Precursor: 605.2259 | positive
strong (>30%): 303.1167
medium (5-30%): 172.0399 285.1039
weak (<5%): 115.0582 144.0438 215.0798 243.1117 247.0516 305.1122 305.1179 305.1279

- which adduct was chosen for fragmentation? [2M+H]+
- Monoisotopic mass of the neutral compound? 302.1089
- What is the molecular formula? C16H18N2O2S
- Annotate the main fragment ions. 172.0399 C10H6NO2+; 115.0582 C6H11S+
- Candidate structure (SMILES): C1N(C(=O)c2cc3ccccc3c(=O)[nH]2)CCSC1(C)C
- MS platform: Bruker timsTOF Pro 2
- CE: 40 eV
- Collision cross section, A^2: 248.6
